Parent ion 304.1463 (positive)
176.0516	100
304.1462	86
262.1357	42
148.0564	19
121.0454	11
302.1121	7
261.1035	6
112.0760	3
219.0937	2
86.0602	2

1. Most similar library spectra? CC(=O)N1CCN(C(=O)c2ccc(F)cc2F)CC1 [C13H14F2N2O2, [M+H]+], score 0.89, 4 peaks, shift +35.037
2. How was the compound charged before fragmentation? [M+H]+
3. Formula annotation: C16H18FN3O2
4. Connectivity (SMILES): CC(=O)N1CCN(Cc2coc(-c3cccc(F)c3)n2)CC1
5. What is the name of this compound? 1-(4-{[2-(3-fluorophenyl)-1,3-oxazol-4-yl]methyl}piperazin-1-yl)ethan-1-one
6. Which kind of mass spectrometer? Bruker timsTOF Pro 2
7. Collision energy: 20 eV
8. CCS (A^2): 174.4
